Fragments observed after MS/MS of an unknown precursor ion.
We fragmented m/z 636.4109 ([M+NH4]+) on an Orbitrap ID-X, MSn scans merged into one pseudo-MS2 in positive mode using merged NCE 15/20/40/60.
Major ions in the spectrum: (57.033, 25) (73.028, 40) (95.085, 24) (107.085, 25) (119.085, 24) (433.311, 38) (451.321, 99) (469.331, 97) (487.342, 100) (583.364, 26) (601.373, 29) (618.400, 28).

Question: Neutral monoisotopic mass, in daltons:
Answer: 618.3768
Question: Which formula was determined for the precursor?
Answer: C35H58NO9+
Question: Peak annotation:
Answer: 487.342 C30H47O5+, 469.331 C30H45O4+, 451.321 C30H43O3+, 433.311 C30H41O2+, 73.028 C3H5O2+
Question: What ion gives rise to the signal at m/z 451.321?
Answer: C30H43O3+
Question: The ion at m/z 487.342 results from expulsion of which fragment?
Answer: C5H11NO4
Question: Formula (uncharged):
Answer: C35H54O9
Question: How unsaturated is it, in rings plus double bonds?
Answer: 9
Question: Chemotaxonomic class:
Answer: Lipids and lipid-like molecules > Steroids and steroid derivatives > Cycloartanols and derivatives
Question: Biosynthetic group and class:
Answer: Terpenoids / Triterpenoids / Cycloartane triterpenoids
Question: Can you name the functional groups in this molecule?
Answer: alcohol; glycoside; steroid-type tetracycle
Question: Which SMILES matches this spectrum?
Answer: C12(C)C3=CCC4C(C)(C)C(OC5OCC(O)C(O)C5O)CCC45CC35CCC1(C)C1C(C)CC3OC1(OC3C(C)(C)O)C2O
